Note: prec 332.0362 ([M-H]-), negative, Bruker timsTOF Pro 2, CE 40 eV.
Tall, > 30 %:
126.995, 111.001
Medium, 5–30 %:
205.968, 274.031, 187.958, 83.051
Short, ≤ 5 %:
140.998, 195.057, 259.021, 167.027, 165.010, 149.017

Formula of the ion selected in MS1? C13H15ClNO5S-. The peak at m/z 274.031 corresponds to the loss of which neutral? C2H2O2. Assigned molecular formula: C13H16ClNO5S. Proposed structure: O(CC1CCC1)c1ccc(Cl)cc1S(=O)(=O)NCC(=O)O. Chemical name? 2-[5-chloro-2-(cyclobutylmethoxy)benzenesulfonamido]acetic acid.
